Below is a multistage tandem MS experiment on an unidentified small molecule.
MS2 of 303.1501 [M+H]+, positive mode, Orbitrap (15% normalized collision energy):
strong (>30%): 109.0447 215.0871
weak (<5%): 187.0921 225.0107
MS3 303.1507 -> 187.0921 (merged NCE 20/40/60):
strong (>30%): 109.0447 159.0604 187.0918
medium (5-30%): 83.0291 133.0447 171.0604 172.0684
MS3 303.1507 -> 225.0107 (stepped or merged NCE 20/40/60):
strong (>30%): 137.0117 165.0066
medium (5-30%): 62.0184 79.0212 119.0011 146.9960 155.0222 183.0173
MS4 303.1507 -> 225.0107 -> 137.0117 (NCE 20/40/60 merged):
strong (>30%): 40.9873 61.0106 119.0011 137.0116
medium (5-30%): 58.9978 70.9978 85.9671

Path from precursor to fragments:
C17H20FN2O2+ -(C4H8N2O2)-> C13H12F+
1. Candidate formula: C17H19FN2O2
2. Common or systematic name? Priralfinamide
3. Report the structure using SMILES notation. CC(NCc1ccc(OCc2ccccc2F)cc1)C(N)=O
